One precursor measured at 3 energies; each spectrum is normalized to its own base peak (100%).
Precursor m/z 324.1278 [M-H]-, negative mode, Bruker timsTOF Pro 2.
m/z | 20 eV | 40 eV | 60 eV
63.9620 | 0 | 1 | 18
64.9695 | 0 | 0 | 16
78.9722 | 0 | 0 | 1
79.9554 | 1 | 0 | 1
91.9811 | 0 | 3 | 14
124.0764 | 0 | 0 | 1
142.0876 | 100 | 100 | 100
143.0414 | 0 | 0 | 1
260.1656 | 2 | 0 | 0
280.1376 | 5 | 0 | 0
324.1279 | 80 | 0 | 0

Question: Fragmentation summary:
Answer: 142.0876 C7H12NO2-, 91.9811 CH2NO2S-, 64.9695 HO2S-, 63.9620 O2S-
Question: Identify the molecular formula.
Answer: C16H23NO4S
Question: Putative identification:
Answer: 2-{1-[(4-ethylphenyl)methanesulfonyl]piperidin-3-yl}acetic acid
Question: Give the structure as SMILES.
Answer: CCc1ccc(CS(=O)(=O)N2CCCC(CC(=O)O)C2)cc1
